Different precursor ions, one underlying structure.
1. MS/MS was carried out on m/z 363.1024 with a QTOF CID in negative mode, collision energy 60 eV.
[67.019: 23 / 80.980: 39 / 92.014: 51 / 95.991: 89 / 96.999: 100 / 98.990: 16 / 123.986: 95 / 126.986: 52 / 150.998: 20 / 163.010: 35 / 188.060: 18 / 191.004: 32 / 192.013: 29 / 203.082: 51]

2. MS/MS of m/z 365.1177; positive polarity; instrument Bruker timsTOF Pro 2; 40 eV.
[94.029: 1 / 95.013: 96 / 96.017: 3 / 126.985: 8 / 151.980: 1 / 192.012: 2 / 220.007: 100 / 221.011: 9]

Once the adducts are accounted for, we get 364.1097 from 363.1024 as [M-H]-, 364.1104 from 365.1177 as [M+H]+.
{"formula": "C17H20N2O5S", "fragments": "from the [M+H]+ precursor, 220.007 C10H6NO3S+; 95.013 C5H3O2+", "smiles": "COC(=O)C(CC(C)C)NC(=O)c1ccc(NC(=O)c2ccco2)s1"}
